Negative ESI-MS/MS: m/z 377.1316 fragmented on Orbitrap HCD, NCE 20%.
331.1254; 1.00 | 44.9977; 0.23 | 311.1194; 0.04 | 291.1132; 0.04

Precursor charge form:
[M+HCOO]-
Formulas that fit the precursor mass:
C18H18F2N2O2 (-0.7 ppm), C20H22ClFO (-2.8 ppm), C11H15F3N8O (+3.9 ppm); 33 CHNOPSFCl formulas within 5 ppm
Molecular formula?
C18H18F2N2O2
Give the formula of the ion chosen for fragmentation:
C19H19F2N2O4-
Which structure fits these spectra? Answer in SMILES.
O=C(NCCc1cccc(F)c1F)c1cc(=O)[nH]c2c1CCCC2
